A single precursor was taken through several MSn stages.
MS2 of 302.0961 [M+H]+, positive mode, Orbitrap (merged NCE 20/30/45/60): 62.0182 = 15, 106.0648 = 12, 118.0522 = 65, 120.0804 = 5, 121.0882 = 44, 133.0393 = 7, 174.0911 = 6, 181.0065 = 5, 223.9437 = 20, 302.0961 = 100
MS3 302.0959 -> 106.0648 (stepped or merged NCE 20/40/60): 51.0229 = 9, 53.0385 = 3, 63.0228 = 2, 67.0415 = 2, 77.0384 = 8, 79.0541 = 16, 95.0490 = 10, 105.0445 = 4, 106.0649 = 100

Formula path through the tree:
C15H16N3O2S+ -(C8H8N2O2S)-> C7H8N+
Formula: C15H15N3O2S
Smiles: Cc1ccc(C)c(NS(=O)(=O)c2c[nH]c3ncccc23)c1
Name: N-(2,5-dimethylphenyl)-1H-pyrrolo[2,3-b]pyridine-3-sulfonamide
